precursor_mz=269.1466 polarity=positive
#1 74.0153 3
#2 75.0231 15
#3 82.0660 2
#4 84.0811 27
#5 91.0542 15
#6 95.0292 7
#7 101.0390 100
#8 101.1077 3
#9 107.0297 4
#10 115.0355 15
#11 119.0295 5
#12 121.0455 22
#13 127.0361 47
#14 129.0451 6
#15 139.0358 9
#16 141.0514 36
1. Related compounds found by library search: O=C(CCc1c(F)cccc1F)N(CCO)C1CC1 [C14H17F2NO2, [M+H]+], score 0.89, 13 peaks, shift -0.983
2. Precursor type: [M+H]+
3. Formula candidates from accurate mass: C14H18F2N2O (+2.3 ppm), C8H20N4O6 (+3.9 ppm), C7H21N6O3P (-7.3 ppm); 16 CHNOPSFCl formulas within 10 ppm
4. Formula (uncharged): C14H18F2N2O
5. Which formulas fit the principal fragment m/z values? 141.0514 C8H7F2+, 127.0361 C7H5F2+, 101.0390 C8H5+
6. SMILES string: C(CC(=O)N1CCC(CN)C1)c1cccc(F)c1F
7. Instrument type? Bruker timsTOF Pro 2
8. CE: 60 eV
9. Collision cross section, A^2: 154.5
